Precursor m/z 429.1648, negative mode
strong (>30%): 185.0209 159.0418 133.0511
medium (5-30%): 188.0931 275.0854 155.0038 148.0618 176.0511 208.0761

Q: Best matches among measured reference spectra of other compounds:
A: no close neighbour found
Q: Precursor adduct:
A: [M-H]-
Q: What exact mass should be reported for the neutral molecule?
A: 430.1729
Q: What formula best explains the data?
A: C21H21F3N6O
Q: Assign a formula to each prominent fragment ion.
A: 208.0761 C14H10NO-, 188.0931 C9H10N5-, 148.0618 C6H6N5-, 133.0511 C6H5N4-
Q: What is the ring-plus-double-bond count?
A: 13
Q: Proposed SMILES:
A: Cc1nnc2ccc(N3CC4CN(C(=O)Cc5cccc(C(F)(F)F)c5)CC4C3)nn12
Q: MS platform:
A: Orbitrap ID-X
Q: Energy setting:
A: 45% (normalized)
